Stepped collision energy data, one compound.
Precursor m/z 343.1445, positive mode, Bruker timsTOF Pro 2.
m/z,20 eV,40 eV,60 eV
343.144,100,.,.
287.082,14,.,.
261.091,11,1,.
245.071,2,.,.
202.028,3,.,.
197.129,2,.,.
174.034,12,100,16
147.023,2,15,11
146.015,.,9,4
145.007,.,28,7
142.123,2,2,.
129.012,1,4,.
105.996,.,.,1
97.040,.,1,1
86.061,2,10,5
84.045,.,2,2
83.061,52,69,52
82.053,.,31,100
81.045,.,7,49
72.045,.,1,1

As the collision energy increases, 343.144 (C14H23N4O4S+) gives way to 82.053 (C4H6N2+) as the dominant ion.
Adduct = [M+H]+
Fragments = 287.082 C10H15N4O4S+; 261.091 C10H17N2O4S+; 145.007 C4H5N2O2S+; 86.061 C4H8NO+; 83.061 C4H7N2+; 82.053 C4H6N2+; 81.045 C4H5N2+
Formula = C14H22N4O4S
Smiles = Cn1cnc(S(=O)(=O)NCC(=O)N2CCOCC2CC2CC2)c1
Name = N-{2-[3-(cyclopropylmethyl)morpholin-4-yl]-2-oxoethyl}-1-methyl-1H-imidazole-4-sulfonamide
